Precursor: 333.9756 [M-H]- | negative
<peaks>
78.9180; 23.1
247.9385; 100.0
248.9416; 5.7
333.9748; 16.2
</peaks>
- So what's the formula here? C11H14BrNO4S
- SMILES: Cc1ccc(Br)cc1S(=O)(=O)NCC(C)C(=O)O
- MS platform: Bruker timsTOF Pro 2
- CE: stepped 20/40/60 eV
- Collision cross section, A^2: 174.4
